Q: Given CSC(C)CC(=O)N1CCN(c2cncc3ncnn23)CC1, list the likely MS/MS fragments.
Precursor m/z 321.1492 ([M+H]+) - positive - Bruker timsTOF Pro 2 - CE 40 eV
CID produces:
75.0270 (318, C3H7S+), 109.0512 (131), 110.0849 (109, C6H10N2+), 138.0923 (99, C8H12NO+), 148.0631 (114, C6H6N5+), 162.0784 (372, C7H8N5+), 189.0894 (128, C8H9N6+), 205.1204 (999, C9H13N6+)
Collision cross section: 171.5
